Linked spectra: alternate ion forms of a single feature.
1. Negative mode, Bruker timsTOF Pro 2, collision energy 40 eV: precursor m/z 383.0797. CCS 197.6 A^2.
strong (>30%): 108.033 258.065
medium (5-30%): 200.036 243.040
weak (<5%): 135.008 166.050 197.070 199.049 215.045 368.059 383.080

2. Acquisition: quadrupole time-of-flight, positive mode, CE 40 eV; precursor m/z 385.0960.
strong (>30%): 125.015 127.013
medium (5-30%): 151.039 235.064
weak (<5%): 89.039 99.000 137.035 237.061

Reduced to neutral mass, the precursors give 384.0870 from 383.0797 as [M-H]-; 384.0887 from 385.0960 as [M+H]+.
{"formula": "C20H17ClN2O4", "fragments": "from the [M+H]+ precursor, 235.064 C12H12ClN2O+, 151.039 C8H7O3+, 125.015 C7H6Cl+", "smiles": "COc1ccc(C(=O)Nc2ccc(=O)n(Cc3ccccc3Cl)c2)c(O)c1"}
